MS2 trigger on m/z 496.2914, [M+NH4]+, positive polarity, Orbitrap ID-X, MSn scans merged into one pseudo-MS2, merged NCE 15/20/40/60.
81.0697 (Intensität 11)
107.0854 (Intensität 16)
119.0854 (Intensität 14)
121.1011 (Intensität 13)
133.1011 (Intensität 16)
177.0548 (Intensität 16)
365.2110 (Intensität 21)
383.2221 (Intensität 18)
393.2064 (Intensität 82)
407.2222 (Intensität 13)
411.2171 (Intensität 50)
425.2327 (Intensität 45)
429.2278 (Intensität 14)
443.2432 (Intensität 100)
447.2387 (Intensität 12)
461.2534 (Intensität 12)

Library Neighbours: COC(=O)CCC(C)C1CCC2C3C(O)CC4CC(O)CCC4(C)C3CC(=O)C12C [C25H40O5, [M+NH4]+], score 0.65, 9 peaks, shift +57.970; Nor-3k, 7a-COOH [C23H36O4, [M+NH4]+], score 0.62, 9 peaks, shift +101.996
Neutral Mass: 478.2567
Candidate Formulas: C15H34F4N10OS (+0.4 ppm), C26H38O8 (+1.9 ppm), C20H39FN6O2S2 (+3.3 ppm), C16H37ClF2N8O4 (-3.9 ppm); 76 CHNOPSFCl formulas within 5 ppm
Formula: C26H38O8
Fragments: 443.2432 C26H35O6+; 425.2327 C26H33O5+; 411.2171 C25H31O5+; 393.2064 C25H29O4+; 383.2221 C24H31O4+; 365.2110 C24H29O3+; 177.0548 C10H9O3+; 133.1011 C10H13+
Rdbe: 8
Smiles: C=C1CC2C(C)(CCC(=O)O)C(C(C)(C)O)CCC2(C)C2(C(=O)OC)C(=O)C(C)(O)C(=O)C12C
